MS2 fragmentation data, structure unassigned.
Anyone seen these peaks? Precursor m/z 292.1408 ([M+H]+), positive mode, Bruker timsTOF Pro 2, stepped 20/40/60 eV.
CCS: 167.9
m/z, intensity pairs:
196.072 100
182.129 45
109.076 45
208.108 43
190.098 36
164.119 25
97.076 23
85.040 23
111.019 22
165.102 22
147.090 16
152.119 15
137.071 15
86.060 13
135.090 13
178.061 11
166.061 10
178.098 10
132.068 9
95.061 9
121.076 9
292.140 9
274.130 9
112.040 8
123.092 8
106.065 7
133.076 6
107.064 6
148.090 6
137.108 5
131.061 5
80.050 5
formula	C13H17N5O3
smiles	C(=O)(Nc1ccon1)NC1CCOC1c1cnn(C)c1C
